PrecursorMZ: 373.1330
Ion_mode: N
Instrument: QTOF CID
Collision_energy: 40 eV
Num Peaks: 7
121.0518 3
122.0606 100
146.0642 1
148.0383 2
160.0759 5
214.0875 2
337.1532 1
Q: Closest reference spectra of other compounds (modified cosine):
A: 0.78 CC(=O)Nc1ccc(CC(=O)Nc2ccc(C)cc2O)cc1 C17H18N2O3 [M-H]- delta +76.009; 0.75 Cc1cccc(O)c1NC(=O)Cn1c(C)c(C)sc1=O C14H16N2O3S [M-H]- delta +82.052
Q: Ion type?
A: [M+Cl]-
Q: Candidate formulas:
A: C14H28Cl2N4O (-1.2 ppm), C11H24FN6O3P (+1.3 ppm), C20H22N2O3 (+1.6 ppm); 44 CHNOPSFCl formulas within 10 ppm
Q: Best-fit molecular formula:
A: C20H22N2O3
Q: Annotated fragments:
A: 160.0759 C10H10NO-; 122.0606 C7H8NO-
Q: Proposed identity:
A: 3-(1-acetyl-2,3-dihydro-1H-indol-3-yl)-N-(2-hydroxy-5-methylphenyl)propanamide
Q: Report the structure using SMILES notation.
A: CC(=O)N1CC(CCC(=O)Nc2cc(C)ccc2O)c2ccccc21
